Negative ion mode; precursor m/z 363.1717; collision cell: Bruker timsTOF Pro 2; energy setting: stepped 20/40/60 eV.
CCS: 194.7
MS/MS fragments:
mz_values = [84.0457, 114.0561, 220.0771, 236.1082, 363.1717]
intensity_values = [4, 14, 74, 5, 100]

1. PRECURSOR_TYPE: [M-H]-
2. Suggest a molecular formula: C22H24N2O3
3. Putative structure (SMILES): c1cc(OC)ccc1C(CNC(=O)C1CCOC1)c1c[nH]c2ccccc12
